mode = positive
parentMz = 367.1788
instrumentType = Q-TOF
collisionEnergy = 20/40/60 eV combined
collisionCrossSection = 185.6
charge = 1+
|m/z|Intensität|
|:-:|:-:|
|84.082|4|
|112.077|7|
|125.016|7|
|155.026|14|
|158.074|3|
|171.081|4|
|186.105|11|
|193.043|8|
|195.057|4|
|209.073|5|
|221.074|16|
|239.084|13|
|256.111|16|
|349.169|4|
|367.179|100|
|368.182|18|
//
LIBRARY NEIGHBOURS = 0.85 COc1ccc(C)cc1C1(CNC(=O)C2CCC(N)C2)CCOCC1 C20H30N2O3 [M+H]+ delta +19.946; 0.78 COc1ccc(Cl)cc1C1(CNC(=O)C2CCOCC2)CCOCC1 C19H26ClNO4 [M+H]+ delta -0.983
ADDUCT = [M+H]+
CANDIDATE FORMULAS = C19H27ClN2O3 (+1.4 ppm), C16H28ClFN2O4 (-1.7 ppm), C25H22N2O (-4.6 ppm), C15H23FN8S (-9.6 ppm); 66 CHNOPSFCl formulas within 10 ppm
FORMULA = C19H27ClN2O3
FRAGMENTS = 256.111 C13H19ClNO2+, 221.074 C13H14ClO+, 155.026 C8H8ClO+
SMILES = COc1ccc(Cl)cc1C1(CNC(=O)C2CCCC2N)CCOCC1
